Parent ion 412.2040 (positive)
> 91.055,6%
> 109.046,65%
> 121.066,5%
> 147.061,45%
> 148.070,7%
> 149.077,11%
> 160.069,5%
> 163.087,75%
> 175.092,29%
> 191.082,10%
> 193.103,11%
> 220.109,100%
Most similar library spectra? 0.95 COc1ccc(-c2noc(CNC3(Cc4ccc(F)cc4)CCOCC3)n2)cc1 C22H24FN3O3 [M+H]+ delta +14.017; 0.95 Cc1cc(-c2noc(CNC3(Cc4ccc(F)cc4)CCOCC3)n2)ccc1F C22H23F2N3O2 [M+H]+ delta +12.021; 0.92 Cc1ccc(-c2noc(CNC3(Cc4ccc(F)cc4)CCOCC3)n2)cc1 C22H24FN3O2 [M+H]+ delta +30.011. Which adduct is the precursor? [M+H]+. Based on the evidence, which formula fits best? C23H26FN3O3. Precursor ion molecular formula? C23H27FN3O3+. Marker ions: 109.046 = fluorobenzyl. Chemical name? 4-[(4-fluorophenyl)methyl]-N-{[3-(3-methoxy-4-methylphenyl)-1,2,4-oxadiazol-5-yl]methyl}oxan-4-amine. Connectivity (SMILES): COc1cc(-c2noc(CNC3(Cc4ccc(F)cc4)CCOCC3)n2)ccc1C. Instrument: Bruker timsTOF Pro 2. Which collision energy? stepped 20/40/60 eV. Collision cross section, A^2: 203.1.
